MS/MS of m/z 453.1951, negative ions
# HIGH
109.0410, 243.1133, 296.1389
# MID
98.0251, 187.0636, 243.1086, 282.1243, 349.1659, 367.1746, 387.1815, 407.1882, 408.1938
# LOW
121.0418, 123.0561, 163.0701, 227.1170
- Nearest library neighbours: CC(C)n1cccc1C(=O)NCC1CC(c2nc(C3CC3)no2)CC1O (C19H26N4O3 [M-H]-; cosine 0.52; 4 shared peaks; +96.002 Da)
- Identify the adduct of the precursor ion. [M+HCOO]-
- Formulas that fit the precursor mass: C20H26F2N4O3 (-1.0 ppm), C15H32ClF3N4OS (+7.7 ppm), C11H22F6N10 (+8.8 ppm); 106 CHNOPSFCl formulas within 10 ppm
- Assigned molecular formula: C20H26F2N4O3
- Identify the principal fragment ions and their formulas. 407.1882 C20H25F2N4O3-, 296.1389 C17H18N3O2-, 243.1133 C14H15N2O2-, 109.0410 C5H5N2O-, 98.0251 C4H4NO2-
- Annotated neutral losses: CH2O2 (formic acid from the adduct) to 407.1882
- Which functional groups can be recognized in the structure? amide, methoxy, tertiary amine, benzene ring, morpholine, pyrazole
- Resolved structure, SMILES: COc1cccc(-n2nc(C)c(C3COCCN3CC(=O)NCC(F)F)c2C)c1
- Instrument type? Bruker timsTOF Pro 2
- CE: 40 eV
- CCS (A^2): 202.1
